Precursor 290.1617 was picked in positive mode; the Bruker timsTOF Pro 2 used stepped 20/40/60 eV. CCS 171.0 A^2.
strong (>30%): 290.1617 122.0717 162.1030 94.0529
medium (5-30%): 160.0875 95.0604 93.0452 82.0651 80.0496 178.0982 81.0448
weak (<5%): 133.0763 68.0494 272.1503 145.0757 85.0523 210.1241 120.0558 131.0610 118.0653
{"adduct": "[M+H]+", "neutral_mass": "289.1539", "precursor_ion": "C14H20N5O2+", "fragments": "162.1030 C9H12N3+; 160.0875 C9H10N3+; 122.0717 C6H8N3+; 95.0604 C5H7N2+; 94.0529 C5H6N2+; 93.0452 C5H5N2+; 82.0651 C5H8N+; 80.0496 C5H6N+", "formula": "C14H19N5O2", "rdbe": "8", "groups": "alcohol, tertiary amine, pyrrolidine, pyrazole, pyrimidine", "smiles": "CCn1cc(OC2CN(Cc3ncccn3)CC2O)cn1"}
